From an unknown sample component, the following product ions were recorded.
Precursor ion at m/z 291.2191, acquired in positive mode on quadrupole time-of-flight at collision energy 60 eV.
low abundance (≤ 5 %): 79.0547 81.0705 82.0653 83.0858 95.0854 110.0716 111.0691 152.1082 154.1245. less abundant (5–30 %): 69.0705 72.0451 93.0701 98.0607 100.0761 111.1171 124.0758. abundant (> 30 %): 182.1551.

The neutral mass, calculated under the [M+H]+ assumption, is 291.2191 - 1.0073 = 290.2118 Da.
At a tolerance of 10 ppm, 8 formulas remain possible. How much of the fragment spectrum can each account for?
C13H27FN4O2 +0.1 ppm, 92%
C14H31N2O2P -1.7 ppm, 92%
C16H26N4O +4.0 ppm, 100%
C13H30N4OS -7.6 ppm, 92%
Fragment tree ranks C16H26N4O first (+4.0 ppm, RDBE 6).
Product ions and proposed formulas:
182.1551 C11H20NO+, loss of C5H7N3
111.1171 C8H15+, loss of C8H12N4O
100.0761 C5H10NO+, loss of C11H17N3
72.0451 C3H6NO+, loss of C13H21N3
69.0705 C5H9+, loss of C11H18N4O
Fragments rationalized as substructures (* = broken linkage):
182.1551 *CCNC(=O)C1CCC(CC)CC1
111.1171 *C1CCC(CC)CC1
72.0451 *CCNC(*)=O
Our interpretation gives (1s,4r)-N-[2-(3-cyclopropyl-4H-1,2,4-triazol-4-yl)ethyl]-4-ethylcyclohexane-1-carboxamide (C16H26N4O): C(C)C1CCC(C(=O)NCCn2cnnc2C2CC2)CC1
